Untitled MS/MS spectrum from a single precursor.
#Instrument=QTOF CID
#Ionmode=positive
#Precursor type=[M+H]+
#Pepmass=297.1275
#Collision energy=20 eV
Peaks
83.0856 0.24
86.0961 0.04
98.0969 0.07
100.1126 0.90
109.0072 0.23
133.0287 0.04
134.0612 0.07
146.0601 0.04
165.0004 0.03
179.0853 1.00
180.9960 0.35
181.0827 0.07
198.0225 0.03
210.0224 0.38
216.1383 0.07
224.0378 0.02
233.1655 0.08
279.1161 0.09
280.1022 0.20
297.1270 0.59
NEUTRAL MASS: 296.1195
FORMULA: C14H20N2O3S
RDBE: 6
SMILES: CCCCC(CN)NS(=O)(=O)c1cc2ccccc2o1
NAME: N-(1-aminohexan-2-yl)-1-benzofuran-2-sulfonamide
